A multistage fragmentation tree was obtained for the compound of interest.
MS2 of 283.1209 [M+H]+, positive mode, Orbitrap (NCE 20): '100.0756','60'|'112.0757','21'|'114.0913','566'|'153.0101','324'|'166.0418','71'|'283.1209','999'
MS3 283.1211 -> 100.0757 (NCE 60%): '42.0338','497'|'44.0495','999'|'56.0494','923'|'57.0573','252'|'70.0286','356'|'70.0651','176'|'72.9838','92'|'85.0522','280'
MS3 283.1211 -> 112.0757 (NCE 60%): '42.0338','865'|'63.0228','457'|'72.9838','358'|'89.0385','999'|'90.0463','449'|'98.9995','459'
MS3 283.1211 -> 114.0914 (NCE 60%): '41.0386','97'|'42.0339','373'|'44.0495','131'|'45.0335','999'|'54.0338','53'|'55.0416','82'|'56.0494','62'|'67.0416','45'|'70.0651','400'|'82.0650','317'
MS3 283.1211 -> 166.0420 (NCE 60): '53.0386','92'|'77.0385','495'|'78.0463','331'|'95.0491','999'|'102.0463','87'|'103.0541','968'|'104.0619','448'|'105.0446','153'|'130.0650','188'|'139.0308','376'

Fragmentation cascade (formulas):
C14H20ClN2O2+ -(C9H10ClNO)-> C5H10NO+
C14H20ClN2O2+ -(C8H10ClNO)-> C6H10NO+
C14H20ClN2O2+ -(C8H8ClNO)-> C6H12NO+
C14H20ClN2O2+ -(C5H11NO2)-> C9H9ClN+
1. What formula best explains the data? C14H19ClN2O2
2. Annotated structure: Cc1ccc(C(=O)NCC2CN(C)CCO2)cc1Cl
